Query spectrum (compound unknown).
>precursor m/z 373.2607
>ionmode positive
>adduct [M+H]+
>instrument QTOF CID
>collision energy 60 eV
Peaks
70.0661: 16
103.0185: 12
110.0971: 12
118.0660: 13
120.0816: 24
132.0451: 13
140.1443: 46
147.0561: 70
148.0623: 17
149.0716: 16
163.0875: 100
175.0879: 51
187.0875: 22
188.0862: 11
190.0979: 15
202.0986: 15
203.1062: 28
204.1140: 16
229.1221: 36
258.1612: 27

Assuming [M+H]+, what neutral mass results? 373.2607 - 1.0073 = 372.2534 Da.
Tolerance 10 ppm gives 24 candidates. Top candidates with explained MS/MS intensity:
C21H32N4O2 +2.4 ppm, 95%
C16H33ClN8 +4.7 ppm, 90%
C14H29FN10O +6.6 ppm, 57%
C19H31F3N4 +9.0 ppm, 44%
C17H28N10 +9.6 ppm, 45%
C21H32N4O2 accounts for the largest share of fragment intensity and is selected (+2.4 ppm, RDBE 8).
Fragment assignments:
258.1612 C15H20N3O+, loss of C6H13NO
187.0875 C11H11N2O+, loss of C10H22N2O
175.0879 C10H11N2O+, loss of C11H22N2O
163.0875 C9H11N2O+, loss of C12H22N2O
147.0561 C8H7N2O+, loss of C13H26N2O
140.1443 C9H18N+, loss of C12H15N3O2
120.0816 C8H10N+, loss of C13H23N3O2
Each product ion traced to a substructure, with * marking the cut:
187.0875 *C(=O)c1ccc(N2CCN(*)CC2)cc1
The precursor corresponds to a C21H32N4O2 species with structure C1(=O)C(N2CCN(c3ccc(C(N)=O)cc3)CC2)CCCN1CC(C)(C)C.
